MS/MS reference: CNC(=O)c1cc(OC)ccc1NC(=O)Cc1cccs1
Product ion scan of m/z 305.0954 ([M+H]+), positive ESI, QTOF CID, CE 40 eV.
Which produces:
97.011 : 100
122.061 : 6
134.062 : 3
150.056 : 10
162.055 : 65
176.035 : 9
213.024 : 3
274.054 : 5
